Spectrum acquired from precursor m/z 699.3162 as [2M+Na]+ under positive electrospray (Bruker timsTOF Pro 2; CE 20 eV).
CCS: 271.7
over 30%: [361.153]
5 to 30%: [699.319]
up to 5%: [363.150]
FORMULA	C20H22N2O3
FRAGMENTS	361.153 C20H22N2NaO3+
